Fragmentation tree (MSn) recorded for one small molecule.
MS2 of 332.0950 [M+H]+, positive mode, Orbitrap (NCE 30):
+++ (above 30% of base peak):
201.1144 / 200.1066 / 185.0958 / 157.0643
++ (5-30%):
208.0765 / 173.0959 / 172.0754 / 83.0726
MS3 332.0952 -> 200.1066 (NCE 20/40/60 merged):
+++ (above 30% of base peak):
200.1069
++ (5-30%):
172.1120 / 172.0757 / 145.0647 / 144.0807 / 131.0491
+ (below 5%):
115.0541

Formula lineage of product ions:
C17H18NO4S+ -(C4H4O3S)-> C13H14NO+
Formula	C17H17NO4S
Smiles	c12ccccc1OC1(C=C2)CCCN(S(=O)(=O)c2ccoc2)C1
